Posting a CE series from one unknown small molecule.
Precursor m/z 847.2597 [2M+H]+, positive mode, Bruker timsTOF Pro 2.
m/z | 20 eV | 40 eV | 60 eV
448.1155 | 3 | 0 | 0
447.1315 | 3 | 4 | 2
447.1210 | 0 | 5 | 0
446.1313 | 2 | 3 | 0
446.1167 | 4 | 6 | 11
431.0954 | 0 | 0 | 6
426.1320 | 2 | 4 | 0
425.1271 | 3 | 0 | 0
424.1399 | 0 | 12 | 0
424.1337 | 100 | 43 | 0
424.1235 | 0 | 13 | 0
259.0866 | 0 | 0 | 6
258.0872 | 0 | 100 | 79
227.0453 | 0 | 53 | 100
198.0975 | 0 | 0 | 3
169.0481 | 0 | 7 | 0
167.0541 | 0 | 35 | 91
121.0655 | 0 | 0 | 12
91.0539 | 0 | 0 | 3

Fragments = 258.0872 C13H12N3O3+, 227.0453 C12H7N2O3+
Formula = C22H21N3O4S
Smiles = CC(c1ccc(S(C)=O)cc1)N(C)C(=O)Cn1cnc2c(oc3ccccc32)c1=O
